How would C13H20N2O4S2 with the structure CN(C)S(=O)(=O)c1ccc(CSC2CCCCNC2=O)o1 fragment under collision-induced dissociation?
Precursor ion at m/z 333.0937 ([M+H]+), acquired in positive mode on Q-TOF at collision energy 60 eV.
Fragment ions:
m/z=68.050, I=3 = C4H6N+
m/z=72.044, I=10 = C3H6NO+
m/z=79.018, I=5 = C5H3O+
m/z=79.054, I=2 = C6H7+
m/z=80.050, I=7 = C5H6N+
m/z=81.057, I=14 = C5H7N+
m/z=94.065, I=7 = C6H8N+
m/z=96.081, I=15 = C6H10N+
m/z=124.076, I=100
